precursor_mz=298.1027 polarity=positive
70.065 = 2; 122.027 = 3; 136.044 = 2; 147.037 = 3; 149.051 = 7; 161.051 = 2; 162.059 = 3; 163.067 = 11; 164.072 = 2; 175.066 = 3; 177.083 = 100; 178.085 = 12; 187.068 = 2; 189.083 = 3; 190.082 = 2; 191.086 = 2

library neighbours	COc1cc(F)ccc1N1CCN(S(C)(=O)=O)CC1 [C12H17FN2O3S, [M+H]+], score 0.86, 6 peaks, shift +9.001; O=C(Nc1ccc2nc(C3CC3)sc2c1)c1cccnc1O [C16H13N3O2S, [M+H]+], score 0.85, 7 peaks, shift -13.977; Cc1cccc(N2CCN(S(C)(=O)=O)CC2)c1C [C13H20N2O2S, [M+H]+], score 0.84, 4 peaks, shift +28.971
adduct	[M+H]+
neutral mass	297.0947
candidate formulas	C13H16FN3O2S (+2.3 ppm), C18H13F2NO (-3.7 ppm), C11H20ClNO6 (-8.4 ppm); 34 CHNOPSFCl formulas within 10 ppm
formula	C13H16FN3O2S
rdbe	7
name	3-fluoro-4-(4-methanesulfonyl-1,4-diazepan-1-yl)benzonitrile
smiles	C1CCN(c2ccc(C#N)cc2F)CCN1S(C)(=O)=O
instrument	Bruker timsTOF Pro 2
collision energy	40 eV
ccs	162.9
